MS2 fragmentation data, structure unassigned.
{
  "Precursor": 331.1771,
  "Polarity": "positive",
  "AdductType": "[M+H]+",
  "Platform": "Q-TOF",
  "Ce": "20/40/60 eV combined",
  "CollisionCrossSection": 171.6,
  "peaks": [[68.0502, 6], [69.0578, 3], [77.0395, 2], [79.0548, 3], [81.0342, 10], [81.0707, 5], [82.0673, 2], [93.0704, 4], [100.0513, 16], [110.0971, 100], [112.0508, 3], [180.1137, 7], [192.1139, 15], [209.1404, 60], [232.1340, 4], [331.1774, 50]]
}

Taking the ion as [M+H]+, the neutral mass is 331.1771 - 1.0073 = 330.1698 Da.
38 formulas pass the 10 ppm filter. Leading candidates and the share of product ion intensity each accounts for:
C10H22N10OS -0.2 ppm, 99%
C14H23FN4O4 -1.5 ppm, 99%
C17H22N4O3 +1.9 ppm, 99%
C12H23ClN8O +4.5 ppm, 99%
Rather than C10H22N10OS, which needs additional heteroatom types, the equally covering C17H22N4O3 is selected (+1.9 ppm, RDBE 9).
Fragment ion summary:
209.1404 C10H17N4O+, loss of C7H6O2
192.1139 C10H14N3O+, loss of C7H9NO2
110.0971 C7H12N+, loss of C10H11N3O3
100.0513 C3H6N3O+, loss of C14H17NO2
81.0342 C5H5O+, loss of C12H18N4O2
Fragment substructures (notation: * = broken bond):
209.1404 *N1CCC(C2CC2)C1c1n[nH]c(=O)n1C
192.1139 *CCC(C1CC1)C(*)c1n[nH]c(=O)n1C
110.0971 *C1C(C2CC2)CCN1*
100.0513 *c1n[nH]c(=O)n1C
Spectrum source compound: O=C(CCc1ccco1)N1CCC(C2CC2)C1c1n[nH]c(=O)n1C, C17H22N4O3.
